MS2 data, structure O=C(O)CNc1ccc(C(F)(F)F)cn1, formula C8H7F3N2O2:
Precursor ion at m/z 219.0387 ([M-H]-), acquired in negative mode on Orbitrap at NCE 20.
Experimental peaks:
S [>30%]	68.9952 [CF3-],175.0480 [C7H6F3N2-],219.0377 [C8H6F3N2O2-]
M [5-30%]	128.0311 [C6H4F2N-],143.0419 [C6H5F2N2-],155.0419 [C7H5F2N2-]
W [<5%]	146.0216 [C6H3F3N-],148.0373 [C6H5F3N-]
